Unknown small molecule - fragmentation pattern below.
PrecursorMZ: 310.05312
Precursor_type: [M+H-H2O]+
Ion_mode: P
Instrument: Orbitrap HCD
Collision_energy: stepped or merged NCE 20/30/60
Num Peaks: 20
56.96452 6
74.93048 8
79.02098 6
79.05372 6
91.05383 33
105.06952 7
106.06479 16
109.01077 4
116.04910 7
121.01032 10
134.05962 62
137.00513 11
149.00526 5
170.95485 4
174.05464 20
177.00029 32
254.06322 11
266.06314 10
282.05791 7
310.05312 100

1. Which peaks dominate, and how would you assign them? 254.06322 C15H12NOS+, 177.00029 C9H5O2S+, 174.05464 C10H8NO2+, 137.00513 C7H5OS+, 134.05962 C8H8NO+
2. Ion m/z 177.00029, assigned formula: C9H5O2S+
3. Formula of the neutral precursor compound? C17H13NO4S
4. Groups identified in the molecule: carboxylic acid; phenol; benzene ring; pyridine
5. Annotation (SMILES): Cn1c(=O)c(Sc2ccccc2C(=O)O)c(O)c2ccccc21
6. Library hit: 2-[(1,2-Dihydro-4-hydroxy-1-methyl-2-oxo-3-quinolinyl)thio]benzoic acid
